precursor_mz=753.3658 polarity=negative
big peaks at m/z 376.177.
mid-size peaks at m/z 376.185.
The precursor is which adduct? [2M-H]-. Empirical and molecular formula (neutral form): C21H23N5O2. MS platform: Bruker timsTOF Pro 2. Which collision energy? 40 eV. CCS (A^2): 265.8.
